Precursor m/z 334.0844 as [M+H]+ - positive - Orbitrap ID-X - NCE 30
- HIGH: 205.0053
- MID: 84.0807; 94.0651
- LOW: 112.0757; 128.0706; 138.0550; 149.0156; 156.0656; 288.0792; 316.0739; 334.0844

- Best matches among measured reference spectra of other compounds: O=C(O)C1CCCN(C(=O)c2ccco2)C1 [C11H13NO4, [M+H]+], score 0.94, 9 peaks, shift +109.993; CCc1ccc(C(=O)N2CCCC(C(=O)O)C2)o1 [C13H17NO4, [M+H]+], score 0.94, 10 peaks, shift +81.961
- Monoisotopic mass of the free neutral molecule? 333.0768
- Candidate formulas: C17H16ClNO4 (+1.0 ppm), C18H11F4NO (-1.7 ppm), C14H18F2NO2PS (+2.2 ppm), C13H17F2N3OS2 (-3.0 ppm), C12H17Cl2N5O2 (+3.6 ppm); 35 CHNOPSFCl formulas within 5 ppm
- What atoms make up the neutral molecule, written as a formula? C17H16ClNO4
- Compound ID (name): 1-[5-(2-chlorophenyl)furan-2-carbonyl]piperidine-3-carboxylic acid
- Proposed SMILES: O=C(O)C1CCCN(C(=O)c2ccc(-c3ccccc3Cl)o2)C1
